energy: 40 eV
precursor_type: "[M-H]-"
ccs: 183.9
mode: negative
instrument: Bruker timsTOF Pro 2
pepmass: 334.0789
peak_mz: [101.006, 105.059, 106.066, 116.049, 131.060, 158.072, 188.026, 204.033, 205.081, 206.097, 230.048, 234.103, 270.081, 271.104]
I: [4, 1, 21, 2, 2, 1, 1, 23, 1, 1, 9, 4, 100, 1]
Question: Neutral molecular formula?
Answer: C16H18ClN3OS
Question: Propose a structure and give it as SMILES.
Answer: CS(=O)C1(CNc2ccc(-c3ccccc3Cl)nn2)CCC1
